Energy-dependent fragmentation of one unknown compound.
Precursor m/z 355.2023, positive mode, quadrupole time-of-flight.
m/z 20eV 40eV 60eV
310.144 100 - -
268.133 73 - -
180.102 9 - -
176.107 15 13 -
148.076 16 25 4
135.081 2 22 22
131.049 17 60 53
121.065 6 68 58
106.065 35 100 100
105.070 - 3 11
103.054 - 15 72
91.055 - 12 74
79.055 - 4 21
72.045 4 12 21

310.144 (C19H20NO3+) rules the low-energy spectrum, and 106.065 (C7H8N+) rules the high-energy one.
adduct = [M+H]+
fragments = 310.144 C19H20NO3+; 268.133 C17H18NO2+; 176.107 C11H14NO+; 148.076 C9H10NO+; 135.081 C9H11O+; 131.049 C9H7O+; 121.065 C8H9O+; 106.065 C7H8N+
formula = C21H26N2O3
smiles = COc1ccccc1CCC(=O)NC(CC(=O)N(C)C)c1ccccc1
